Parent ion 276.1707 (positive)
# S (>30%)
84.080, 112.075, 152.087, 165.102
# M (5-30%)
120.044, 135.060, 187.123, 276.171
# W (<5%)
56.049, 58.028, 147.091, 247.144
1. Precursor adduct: [M+H]+
2. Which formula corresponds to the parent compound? C15H21N3O2
3. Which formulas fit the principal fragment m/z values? 187.123 C12H15N2+; 165.102 C9H13N2O+; 120.044 C7H6NO+; 112.075 C6H10NO+; 84.080 C5H10N+
4. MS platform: Orbitrap ID-X
5. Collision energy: NCE 30
